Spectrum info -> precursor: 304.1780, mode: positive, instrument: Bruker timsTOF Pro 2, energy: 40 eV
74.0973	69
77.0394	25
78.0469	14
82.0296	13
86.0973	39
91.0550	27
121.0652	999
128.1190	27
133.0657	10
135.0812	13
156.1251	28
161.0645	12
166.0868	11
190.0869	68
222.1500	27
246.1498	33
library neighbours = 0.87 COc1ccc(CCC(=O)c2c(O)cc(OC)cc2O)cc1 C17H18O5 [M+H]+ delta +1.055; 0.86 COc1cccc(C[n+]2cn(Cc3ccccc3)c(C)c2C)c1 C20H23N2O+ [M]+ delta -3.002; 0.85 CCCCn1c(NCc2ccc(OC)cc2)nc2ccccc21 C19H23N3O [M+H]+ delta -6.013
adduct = [M+H]+
neutral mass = 303.1695
formula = C15H21N5O2
fragments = 190.0869 C11H12NO2+; 121.0652 C8H9O+; 86.0973 C5H12N+; 74.0973 C4H12N+
smiles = COc1ccc(CC(=O)N(Cc2nnn[nH]2)CC(C)C)cc1
